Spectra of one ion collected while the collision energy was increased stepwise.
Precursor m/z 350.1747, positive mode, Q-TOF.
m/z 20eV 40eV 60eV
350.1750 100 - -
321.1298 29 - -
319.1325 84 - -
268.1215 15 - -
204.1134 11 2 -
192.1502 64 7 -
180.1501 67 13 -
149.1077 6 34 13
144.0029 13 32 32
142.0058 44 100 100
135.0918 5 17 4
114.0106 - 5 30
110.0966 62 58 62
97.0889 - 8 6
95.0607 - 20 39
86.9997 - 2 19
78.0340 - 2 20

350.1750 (C17H25ClN5O+) dominates at low energy and 142.0058 (C6H5ClNO+) at high energy.
Adduct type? [M+H]+. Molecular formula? C17H24ClN5O. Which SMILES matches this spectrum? CN1CCCC(CNC(=O)c2cc(Cl)cn2C)C1c1ccnn1C.
